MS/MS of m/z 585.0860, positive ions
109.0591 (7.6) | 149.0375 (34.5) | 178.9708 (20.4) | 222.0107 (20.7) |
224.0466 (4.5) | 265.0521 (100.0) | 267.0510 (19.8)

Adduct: [2M+H]+
Formula: C9H13ClN4O3S
Fragments: 265.0521 C8H14ClN4O2S+; 149.0375 C4H9N2O2S+
Smiles: CC1C(=O)NCCN1S(=O)(=O)c1c(Cl)cnn1C
Instrument: Bruker timsTOF Pro 2
Collision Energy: 60 eV
Ccs: 218.3
